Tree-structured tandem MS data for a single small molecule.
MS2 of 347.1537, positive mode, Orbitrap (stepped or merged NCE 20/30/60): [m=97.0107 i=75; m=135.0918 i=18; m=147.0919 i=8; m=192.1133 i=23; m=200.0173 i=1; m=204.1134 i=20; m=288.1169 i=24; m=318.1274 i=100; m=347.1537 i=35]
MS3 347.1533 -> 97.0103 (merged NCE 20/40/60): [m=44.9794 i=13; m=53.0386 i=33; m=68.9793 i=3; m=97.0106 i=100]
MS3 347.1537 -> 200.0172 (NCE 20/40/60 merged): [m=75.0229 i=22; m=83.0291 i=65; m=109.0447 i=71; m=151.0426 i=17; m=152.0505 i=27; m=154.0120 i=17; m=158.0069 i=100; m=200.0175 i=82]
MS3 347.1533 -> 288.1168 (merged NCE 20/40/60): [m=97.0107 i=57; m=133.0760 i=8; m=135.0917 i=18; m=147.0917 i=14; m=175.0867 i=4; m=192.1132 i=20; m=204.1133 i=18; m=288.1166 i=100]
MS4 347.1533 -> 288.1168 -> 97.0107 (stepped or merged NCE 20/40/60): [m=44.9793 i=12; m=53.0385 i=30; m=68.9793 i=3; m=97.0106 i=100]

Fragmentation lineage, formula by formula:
C17H23N4O2S+ -(C12H18N4O2)-> C5H5S+
C17H23N4O2S+ -(C2H5NO)-> C15H18N3OS+ -(C10H13N3O)-> C5H5S+
Identify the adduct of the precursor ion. [M+H]+
What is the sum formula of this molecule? C17H22N4O2S
SMILES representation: O=C(CN1CCc2[nH]cnc2C12CCOCC2)NCc1cccs1
